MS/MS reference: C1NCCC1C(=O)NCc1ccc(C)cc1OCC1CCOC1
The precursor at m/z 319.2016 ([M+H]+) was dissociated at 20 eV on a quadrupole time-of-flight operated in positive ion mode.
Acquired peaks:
83.050 5
127.087 4
135.081 17
159.081 5
159.117 2
161.097 17
187.112 36
205.123 25
319.202 100
Ion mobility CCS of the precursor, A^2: 178.8
